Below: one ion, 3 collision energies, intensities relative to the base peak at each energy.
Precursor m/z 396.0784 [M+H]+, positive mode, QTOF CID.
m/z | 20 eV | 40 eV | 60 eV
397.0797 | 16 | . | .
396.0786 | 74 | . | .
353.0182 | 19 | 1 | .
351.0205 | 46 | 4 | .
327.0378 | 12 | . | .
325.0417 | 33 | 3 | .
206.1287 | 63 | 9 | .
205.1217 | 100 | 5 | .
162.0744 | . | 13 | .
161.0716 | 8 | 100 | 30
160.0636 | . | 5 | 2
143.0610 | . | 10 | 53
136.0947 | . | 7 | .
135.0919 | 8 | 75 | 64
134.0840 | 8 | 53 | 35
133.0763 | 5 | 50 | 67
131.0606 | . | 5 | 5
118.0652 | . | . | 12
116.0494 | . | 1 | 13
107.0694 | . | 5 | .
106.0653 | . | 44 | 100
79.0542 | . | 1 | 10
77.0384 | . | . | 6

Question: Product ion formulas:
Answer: 351.0205 C15H12ClN2O4S+; 325.0417 C14H14ClN2O3S+; 206.1287 C11H16N3O+; 161.0716 C9H9N2O+; 143.0610 C9H7N2+; 135.0919 C8H11N2+; 134.0840 C8H10N2+; 133.0763 C8H9N2+
Question: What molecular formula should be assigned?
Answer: C17H18ClN3O4S
Question: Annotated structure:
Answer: CCNC(=O)N1CCc2ccc(NS(=O)(=O)c3cccc(Cl)c3O)cc21
Question: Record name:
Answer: 6-(3-chloro-2-hydroxybenzenesulfonamido)-N-ethyl-2,3-dihydro-1H-indole-1-carboxamide
